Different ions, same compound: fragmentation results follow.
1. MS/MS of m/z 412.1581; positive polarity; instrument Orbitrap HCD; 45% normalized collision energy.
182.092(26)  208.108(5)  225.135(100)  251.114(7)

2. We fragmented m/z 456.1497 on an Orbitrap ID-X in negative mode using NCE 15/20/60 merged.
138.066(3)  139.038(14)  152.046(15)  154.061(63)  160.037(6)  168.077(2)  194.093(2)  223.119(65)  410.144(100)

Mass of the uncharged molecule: 411.1508 from 412.1581 as [M+H]+, 411.1515 from 456.1497 as [M+HCOO]-.
Formula	C18H20F3N5O3
Fragments	from the [M+H]+ precursor, 251.114 C11H15N4O3+; 225.135 C10H17N4O2+; 208.108 C10H14N3O2+; 182.092 C8H12N3O2+
Smiles	C(F)(F)(F)c1cccc(NC(=O)N2CCN(c3cc(OC)nc(OC)n3)CC2)c1
